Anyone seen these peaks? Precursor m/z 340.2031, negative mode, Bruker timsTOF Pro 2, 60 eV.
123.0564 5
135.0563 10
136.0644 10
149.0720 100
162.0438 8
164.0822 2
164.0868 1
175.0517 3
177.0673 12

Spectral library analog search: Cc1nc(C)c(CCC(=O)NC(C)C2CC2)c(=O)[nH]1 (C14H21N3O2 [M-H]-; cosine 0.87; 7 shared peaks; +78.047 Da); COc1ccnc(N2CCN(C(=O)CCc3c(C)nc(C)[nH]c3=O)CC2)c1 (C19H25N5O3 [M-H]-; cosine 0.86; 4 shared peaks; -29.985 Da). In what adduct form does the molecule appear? [M-H]-. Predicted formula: C20H27N3O2. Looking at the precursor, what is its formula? C20H26N3O2-. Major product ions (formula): 177.0673 C9H9N2O2-, 149.0720 C8H9N2O-, 135.0563 C7H7N2O-. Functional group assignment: amide, benzene ring, pyrimidine. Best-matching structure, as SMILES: Cc1nc(C)c(CCC(=O)NC(C)C(C)(C)c2ccccc2)c(=O)[nH]1. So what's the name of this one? 3-(2,4-dimethyl-6-oxo-1,6-dihydropyrimidin-5-yl)-N-(3-methyl-3-phenylbutan-2-yl)propanamide.
